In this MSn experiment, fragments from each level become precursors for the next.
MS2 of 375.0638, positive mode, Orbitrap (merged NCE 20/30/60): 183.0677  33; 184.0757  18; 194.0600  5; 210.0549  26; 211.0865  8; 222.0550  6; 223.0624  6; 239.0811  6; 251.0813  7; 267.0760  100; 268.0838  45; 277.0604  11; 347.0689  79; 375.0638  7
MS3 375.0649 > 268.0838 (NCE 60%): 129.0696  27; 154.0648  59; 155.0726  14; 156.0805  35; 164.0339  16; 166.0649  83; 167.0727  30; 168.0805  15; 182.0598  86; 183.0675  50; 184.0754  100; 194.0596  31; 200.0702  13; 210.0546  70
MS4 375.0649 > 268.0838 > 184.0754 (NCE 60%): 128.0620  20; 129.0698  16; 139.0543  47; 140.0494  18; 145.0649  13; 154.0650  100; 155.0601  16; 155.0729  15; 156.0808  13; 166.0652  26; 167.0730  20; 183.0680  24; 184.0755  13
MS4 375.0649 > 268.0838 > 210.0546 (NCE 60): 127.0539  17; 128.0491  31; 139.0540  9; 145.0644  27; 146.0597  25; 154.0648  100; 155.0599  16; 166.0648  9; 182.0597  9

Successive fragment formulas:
C17H15N2O6S+ -(C2H3O3S)-> C15H12N2O3+
1. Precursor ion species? [M+H]+
2. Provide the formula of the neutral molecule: C17H14N2O6S
3. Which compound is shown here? Iguratimod
4. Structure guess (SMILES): c1cccc(Oc2cc3c(=O)c(NC=O)coc3cc2NS(C)(=O)=O)c1
